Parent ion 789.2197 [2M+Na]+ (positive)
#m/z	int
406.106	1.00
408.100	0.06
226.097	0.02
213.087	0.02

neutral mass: 383.1149
formula: C19H18ClN5O2
groups: aniline nitrogen, urea, benzene ring, aryl chloride
smiles: O=C1NCCN1Cc1ccccc1NCc1nnc(-c2ccc(Cl)cc2)o1
instrument: Bruker timsTOF Pro 2
collision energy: stepped 20/40/60 eV
ccs: 274.1
